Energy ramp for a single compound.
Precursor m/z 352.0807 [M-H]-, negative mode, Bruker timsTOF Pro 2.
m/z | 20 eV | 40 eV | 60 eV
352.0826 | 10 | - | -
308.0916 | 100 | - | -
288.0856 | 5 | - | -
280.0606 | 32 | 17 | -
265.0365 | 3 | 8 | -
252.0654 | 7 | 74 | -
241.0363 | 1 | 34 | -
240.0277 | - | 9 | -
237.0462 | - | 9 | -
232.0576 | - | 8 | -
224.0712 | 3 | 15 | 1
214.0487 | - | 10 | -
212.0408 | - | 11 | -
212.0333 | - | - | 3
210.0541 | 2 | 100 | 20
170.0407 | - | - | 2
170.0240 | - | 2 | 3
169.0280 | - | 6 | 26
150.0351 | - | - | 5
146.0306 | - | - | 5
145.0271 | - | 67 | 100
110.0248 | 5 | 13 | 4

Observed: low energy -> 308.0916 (C16H13F3NO2-) base peak; high energy -> 145.0271 (C7H4F3-) base peak.
Key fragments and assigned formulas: 308.0916 C16H13F3NO2-, 252.0654 C13H9F3NO-, 224.0712 C14H10NO2-, 210.0541 C11H7F3N-, 169.0280 C9H4F3-, 145.0271 C7H4F3-, 110.0248 C5H4NO2-. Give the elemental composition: C17H14F3NO4. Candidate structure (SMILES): O=C(O)c1coc(C(=O)NC2(c3cccc(C(F)(F)F)c3)CCC2)c1.
